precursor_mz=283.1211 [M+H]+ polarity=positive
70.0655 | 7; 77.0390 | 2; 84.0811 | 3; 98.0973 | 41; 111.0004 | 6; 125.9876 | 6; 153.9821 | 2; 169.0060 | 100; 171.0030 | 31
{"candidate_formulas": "C11H22O6S (+0.4 ppm), C14H19ClN2O2 (+1.1 ppm), C7H19ClN8S (-1.3 ppm), C13H19N2O3P (+1.8 ppm), C11H20ClFN2O3 (-2.9 ppm); 26 CHNOPSFCl formulas within 10 ppm", "formula": "C14H19ClN2O2", "fragments": "169.0060 C8H6ClO2+, 125.9876 C6H3ClO+, 111.0004 C6H4Cl+, 98.0973 C6H12N+, 84.0811 C5H10N+, 70.0655 C4H8N+", "smiles": "COc1cc(Cl)ccc1C(=O)NCC1CCCN1C", "instrument": "Bruker timsTOF Pro 2", "collision_energy": "40 eV", "ccs": "166.6"}
